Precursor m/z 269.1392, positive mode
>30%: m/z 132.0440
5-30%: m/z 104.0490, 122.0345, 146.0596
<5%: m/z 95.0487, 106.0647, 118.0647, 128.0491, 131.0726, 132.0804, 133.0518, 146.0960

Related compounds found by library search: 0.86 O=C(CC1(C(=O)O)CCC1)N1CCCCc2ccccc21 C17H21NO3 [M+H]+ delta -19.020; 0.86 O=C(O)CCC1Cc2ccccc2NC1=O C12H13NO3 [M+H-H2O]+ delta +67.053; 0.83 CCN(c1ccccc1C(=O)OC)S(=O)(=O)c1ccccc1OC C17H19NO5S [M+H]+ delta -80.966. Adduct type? [M+H]+. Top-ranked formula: C15H16N4O. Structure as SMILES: O=C(Nc1cccnn1)N1CCCCc2ccccc21. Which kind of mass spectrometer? Orbitrap ID-X. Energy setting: NCE 60.
